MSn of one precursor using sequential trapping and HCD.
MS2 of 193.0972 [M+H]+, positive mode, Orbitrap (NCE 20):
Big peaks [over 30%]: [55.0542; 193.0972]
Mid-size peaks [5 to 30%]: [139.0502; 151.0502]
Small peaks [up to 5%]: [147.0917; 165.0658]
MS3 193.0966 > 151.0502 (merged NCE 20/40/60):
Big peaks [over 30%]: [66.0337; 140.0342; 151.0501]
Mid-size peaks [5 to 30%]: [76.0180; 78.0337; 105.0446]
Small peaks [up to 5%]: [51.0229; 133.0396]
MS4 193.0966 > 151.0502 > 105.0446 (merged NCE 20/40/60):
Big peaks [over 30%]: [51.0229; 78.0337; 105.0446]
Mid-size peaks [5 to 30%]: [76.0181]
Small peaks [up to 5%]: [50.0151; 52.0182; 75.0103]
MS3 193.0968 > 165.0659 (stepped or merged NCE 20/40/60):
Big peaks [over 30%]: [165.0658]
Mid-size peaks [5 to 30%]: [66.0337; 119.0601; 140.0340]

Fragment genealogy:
C10H13N2O2+ -(C3H6)-> C7H7N2O2+ -(CH2O2)-> C6H5N2+
C10H13N2O2+ -(C2H4)-> C8H9N2O2+
formula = C10H12N2O2
name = 2-(Cyclobutylamino)isonicotinic acid
smiles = O=C(O)c1ccnc(NC2CCC2)c1
